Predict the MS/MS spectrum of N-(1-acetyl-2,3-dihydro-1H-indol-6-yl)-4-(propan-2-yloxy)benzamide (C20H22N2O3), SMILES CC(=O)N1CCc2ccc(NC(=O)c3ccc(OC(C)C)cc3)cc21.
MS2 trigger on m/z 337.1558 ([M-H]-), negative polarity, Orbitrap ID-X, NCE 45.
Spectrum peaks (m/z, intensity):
41.9981(3) <CNO->
93.0341(3) <C6H5O->
209.0844(5) <C14H11NO->
251.0828(12) <C15H11N2O2->
252.0904(5) <C15H12N2O2->
275.0826(4) <C17H11N2O2->
293.0934(100) <C17H13N2O3->
294.1013(13) <C17H14N2O3->
337.1562(7) <C20H21N2O3->
